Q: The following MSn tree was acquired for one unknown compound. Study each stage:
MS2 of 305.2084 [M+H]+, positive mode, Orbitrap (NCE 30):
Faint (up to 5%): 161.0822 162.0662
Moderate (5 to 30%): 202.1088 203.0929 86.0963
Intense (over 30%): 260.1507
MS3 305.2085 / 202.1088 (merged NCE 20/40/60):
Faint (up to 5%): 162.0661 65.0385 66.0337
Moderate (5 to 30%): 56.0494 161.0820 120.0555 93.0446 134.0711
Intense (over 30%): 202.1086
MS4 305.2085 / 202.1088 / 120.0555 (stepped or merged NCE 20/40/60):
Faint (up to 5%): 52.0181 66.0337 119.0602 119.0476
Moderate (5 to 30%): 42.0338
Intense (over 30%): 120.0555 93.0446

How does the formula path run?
C15H25N6O+, minus C5H13NO gives C10H12N5+, minus C4H6N2 gives C6H6N3+
Formula: C15H24N6O. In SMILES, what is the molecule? Cc1nn(C)c(-n2ccnc2C)c1C(=O)NC(C)CN(C)C.
